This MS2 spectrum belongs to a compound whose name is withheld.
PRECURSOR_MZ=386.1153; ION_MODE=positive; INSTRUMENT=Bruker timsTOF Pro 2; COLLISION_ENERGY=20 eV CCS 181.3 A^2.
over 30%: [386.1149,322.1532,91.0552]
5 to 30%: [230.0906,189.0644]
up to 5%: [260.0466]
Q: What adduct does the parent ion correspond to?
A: [M+H]+
Q: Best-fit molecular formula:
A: C17H18F3N3O2S
Q: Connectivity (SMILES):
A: O=S(=O)(Cc1ccccc1)N1CCN(c2ccc(C(F)(F)F)cn2)CC1
Q: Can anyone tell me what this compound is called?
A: 1-phenylmethanesulfonyl-4-[5-(trifluoromethyl)pyridin-2-yl]piperazine
